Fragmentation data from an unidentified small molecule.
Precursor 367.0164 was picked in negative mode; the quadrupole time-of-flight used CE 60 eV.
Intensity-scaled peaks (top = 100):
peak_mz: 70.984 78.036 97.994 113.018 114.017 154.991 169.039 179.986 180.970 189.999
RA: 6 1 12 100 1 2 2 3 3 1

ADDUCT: [M-H]-
FORMULA: C15H13ClN2O5S
SMILES: n1c(C(=O)O)csc1CNC(=O)Cc1cc(Cl)c2c(c1)OCCO2
NAME: 2-{[2-(8-chloro-2,3-dihydro-1,4-benzodioxin-6-yl)acetamido]methyl}-1,3-thiazole-4-carboxylic acid
